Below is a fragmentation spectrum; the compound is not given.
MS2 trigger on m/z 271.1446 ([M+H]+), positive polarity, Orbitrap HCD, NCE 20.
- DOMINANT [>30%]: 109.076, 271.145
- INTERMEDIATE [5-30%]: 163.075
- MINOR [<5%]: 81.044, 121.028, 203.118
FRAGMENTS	163.075 C10H11O2+; 109.076 C6H9N2+
FORMULA	C16H18N2O2
SMILES	O=C(c1ccc(OCCCc2cnc[nH]2)cc1)C1CC1
NAME	ciproxifan
